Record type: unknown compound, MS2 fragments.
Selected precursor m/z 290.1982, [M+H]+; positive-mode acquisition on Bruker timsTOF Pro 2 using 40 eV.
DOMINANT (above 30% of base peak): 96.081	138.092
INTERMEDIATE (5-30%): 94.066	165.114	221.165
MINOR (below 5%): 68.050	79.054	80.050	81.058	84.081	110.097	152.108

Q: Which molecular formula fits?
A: C15H23N5O
Q: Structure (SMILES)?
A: CC(C)(C)c1cnc(CN2CCCC2Cn2cncn2)o1
